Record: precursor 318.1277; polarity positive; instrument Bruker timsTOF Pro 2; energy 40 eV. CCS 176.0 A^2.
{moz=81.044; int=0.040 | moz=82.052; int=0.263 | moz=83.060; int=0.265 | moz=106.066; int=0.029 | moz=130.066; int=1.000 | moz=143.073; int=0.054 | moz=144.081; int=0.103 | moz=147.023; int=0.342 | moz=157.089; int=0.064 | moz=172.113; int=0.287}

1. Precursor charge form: [M+H]+
2. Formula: C16H19N3O2S
3. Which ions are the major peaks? 172.113 C12H14N+, 144.081 C10H10N+, 130.066 C9H8N+, 83.060 C4H7N2+, 82.052 C4H6N2+
4. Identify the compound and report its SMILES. Cn1cc(S(=O)(=O)N2CC3(CCCC3)c3ccccc32)cn1
